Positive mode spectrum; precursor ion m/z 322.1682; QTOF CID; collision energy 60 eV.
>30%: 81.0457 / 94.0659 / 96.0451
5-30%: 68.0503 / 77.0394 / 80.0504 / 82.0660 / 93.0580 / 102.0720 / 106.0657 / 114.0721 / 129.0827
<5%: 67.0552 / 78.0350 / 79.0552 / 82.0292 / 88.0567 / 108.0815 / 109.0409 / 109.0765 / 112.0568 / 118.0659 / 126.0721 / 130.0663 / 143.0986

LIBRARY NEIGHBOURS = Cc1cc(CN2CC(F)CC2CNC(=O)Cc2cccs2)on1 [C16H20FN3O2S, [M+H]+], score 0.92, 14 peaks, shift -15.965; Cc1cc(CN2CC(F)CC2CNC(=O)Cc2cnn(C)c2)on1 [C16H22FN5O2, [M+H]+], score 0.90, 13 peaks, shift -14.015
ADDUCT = [M+H]+
FORMULA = C15H20FN5O2
SMILES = Cc1cc(CN2CC(F)CC2CNC(=O)Cn2cccn2)on1
